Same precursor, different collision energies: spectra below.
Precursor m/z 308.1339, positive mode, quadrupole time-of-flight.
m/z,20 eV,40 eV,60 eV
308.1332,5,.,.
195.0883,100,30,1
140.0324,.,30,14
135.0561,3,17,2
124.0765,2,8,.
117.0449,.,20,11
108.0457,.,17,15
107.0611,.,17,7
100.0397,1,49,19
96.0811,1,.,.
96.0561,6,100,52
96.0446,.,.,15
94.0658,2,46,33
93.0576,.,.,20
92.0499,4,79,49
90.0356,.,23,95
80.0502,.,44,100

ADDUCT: [M+H]+
FRAGMENTS: 195.0883 C8H11N4O2+; 140.0324 C4H5F3NO+; 117.0449 C7H5N2+; 100.0397 C4H6NO2+; 96.0561 C4H6N3+; 96.0446 C5H6NO+; 92.0499 C6H6N+
FORMULA: C11H16F3N5O2
SMILES: COC1CN(C(=O)N(C)CC(F)(F)F)CC1c1c[nH]nn1
